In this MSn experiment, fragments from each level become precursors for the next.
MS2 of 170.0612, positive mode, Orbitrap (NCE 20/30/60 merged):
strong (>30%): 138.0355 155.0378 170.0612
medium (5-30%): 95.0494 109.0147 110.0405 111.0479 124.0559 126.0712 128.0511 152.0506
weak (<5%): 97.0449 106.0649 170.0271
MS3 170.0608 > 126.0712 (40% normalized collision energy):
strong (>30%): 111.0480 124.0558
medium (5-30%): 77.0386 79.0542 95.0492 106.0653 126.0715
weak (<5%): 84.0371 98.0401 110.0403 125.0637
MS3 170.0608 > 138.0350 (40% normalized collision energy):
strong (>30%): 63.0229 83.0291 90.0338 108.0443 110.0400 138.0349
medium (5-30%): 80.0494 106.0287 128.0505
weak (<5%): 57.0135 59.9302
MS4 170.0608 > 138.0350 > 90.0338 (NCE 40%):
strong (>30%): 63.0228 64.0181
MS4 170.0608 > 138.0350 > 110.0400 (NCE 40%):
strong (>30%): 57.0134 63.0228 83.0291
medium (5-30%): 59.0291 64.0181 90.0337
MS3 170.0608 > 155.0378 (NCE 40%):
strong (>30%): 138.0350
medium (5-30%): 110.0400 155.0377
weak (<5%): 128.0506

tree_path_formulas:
C8H9FNO2+ -(CO2)-> C7H9FN+
C8H9FNO2+ -(CH4O)-> C7H5FNO+ -(CHFO)-> C6H4N+
C8H9FNO2+ -(CH4O)-> C7H5FNO+ -(CO)-> C6H5FN+
C8H9FNO2+ -(CH3)-> C7H6FNO2+
Adduct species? [M+H]+
What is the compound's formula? C8H8FNO2
Structure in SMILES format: CNc1ccc(C(=O)O)cc1F
